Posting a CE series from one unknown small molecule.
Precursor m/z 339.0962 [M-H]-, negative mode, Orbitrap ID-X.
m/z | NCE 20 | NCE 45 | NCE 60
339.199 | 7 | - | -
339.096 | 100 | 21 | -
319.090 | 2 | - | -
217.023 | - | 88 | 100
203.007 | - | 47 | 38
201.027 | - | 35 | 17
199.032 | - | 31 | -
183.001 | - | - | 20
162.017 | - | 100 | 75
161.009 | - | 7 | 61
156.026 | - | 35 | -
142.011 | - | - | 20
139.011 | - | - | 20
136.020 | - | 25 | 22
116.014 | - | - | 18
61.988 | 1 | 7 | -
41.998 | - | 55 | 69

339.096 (C16H14F3N2O3-) dominates at low energy and 217.023 (C8H4F3N2O2-) at high energy.
{"fragments": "217.023 C8H4F3N2O2-, 183.001 C7HF2N2O2-, 161.009 C6H2F3NO-, 142.011 C6H2F2NO-, 139.011 C6HF2N2-, 41.998 CNO-", "formula": "C16H15F3N2O3", "smiles": "CC(O)(CNC(=O)c1c[nH]c(=O)c(C(F)(F)F)c1)c1ccccc1"}
